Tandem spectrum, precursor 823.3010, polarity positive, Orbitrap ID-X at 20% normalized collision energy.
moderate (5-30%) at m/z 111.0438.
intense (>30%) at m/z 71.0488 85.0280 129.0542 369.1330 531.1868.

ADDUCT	[M+H]+
FORMULA	C39H50O19
NAME	Epimedin C
SMILES	COc1ccc(-c2oc3c(CC=C(C)C)c(OC4OC(CO)C(O)C(O)C4O)cc(O)c3c(=O)c2OC2OC(C)C(O)C(O)C2OC2OC(C)C(O)C(O)C2O)cc1
MAIN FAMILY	Berberidaceae
